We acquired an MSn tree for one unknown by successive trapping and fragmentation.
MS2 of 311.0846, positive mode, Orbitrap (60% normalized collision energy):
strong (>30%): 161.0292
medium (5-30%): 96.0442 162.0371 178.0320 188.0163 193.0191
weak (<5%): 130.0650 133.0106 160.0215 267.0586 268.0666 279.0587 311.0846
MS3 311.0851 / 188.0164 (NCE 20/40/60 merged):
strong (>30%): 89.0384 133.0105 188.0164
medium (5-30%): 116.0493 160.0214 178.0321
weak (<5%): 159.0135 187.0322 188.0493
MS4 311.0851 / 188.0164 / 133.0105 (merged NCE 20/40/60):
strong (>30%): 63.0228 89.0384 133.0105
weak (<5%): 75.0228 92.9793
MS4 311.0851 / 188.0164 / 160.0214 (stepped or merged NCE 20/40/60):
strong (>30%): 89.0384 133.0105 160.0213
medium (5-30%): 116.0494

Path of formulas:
C17H15N2O2S+, minus C7H9NO gives C10H6NOS+, minus C2HNO gives C8H5S+
C17H15N2O2S+, minus C7H9NO gives C10H6NOS+, minus CO gives C9H6NS+
{"adduct": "[M+H]+", "formula": "C17H14N2O2S", "smiles": "O=C(Nc1ccc(OC)cc1)c1ccc(-c2ccsc2)nc1", "name": "N-(4-METHOXYPHENYL)-6-(THIOPHEN-3-YL)PYRIDINE-3-CARBOXAMIDE"}
